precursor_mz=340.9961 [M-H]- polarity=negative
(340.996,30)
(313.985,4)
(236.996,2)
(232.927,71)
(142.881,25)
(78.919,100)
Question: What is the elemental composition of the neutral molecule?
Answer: C13H15BrN2O2S
Question: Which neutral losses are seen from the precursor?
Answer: CHN (hydrogen cyanide) to 313.985
Question: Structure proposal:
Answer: Cc1cccc(S(=O)(=O)NC2(C#N)CC2(C)C)c1Br
Question: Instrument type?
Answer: Orbitrap ID-X, MSn scans merged into one pseudo-MS2
Question: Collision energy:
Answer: NCE 20/30/40/60 merged
